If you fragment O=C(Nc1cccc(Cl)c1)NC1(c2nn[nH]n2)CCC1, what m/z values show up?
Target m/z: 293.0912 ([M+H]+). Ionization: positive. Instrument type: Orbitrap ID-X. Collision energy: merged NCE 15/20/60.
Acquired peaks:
# Abundant, >30%
128.0258	140.0927
# Less abundant, 5-30%
42.0337	67.0287	67.0539	68.0491	69.0444	70.0648	80.0491	93.0569	95.0600	123.0662	166.0721
# Low abundance, <5%
41.0384	65.0383	111.0662	293.0914
